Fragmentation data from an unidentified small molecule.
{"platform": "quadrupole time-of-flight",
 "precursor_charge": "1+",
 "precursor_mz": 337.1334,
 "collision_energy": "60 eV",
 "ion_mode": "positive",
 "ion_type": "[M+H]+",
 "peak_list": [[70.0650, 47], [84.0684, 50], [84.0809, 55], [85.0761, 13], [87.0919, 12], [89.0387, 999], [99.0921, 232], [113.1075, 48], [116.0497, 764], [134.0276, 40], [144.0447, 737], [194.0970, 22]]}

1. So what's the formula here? C15H20N4O3S
2. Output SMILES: NS(=O)(=O)CCN1CCN(C(=O)c2cc3ccccc3[nH]2)CC1
